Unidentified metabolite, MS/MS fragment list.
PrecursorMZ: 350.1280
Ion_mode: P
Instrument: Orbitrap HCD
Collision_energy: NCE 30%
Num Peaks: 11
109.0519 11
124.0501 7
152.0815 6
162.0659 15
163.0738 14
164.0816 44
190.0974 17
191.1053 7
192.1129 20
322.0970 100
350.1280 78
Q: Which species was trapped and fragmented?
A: [M+H]+
Q: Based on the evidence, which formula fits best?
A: C15H19N5O3S
Q: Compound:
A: N-[1-(3-ETHOXYPYRAZIN-2-YL)PYRROLIDIN-3-YL]PYRIDINE-3-SULFONAMIDE
Q: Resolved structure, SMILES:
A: CCOc1nccnc1N1CCC(NS(=O)(=O)c2cccnc2)C1
